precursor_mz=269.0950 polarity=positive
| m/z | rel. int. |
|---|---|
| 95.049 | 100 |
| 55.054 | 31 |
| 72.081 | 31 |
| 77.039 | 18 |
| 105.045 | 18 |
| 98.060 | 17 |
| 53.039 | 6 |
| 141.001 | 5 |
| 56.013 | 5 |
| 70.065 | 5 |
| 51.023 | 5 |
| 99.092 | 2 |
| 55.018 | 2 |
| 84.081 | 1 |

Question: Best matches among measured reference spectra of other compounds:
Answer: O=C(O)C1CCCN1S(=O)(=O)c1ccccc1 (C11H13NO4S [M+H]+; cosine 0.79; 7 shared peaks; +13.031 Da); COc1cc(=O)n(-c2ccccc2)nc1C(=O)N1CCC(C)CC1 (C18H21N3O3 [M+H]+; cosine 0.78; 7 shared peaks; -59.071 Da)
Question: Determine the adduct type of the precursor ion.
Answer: [M+H]+
Question: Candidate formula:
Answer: C12H16N2O3S
Question: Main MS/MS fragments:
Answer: 98.060 C5H8NO+; 95.049 C6H7O+; 77.039 C6H5+; 72.081 C4H10N+; 55.054 C4H7+
Question: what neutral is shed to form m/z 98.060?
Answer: C7H9NO2S
Question: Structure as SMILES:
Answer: O=C(CNS(=O)(=O)c1ccccc1)N1CCCC1
Question: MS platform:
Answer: Orbitrap ID-X
Question: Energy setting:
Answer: NCE 60
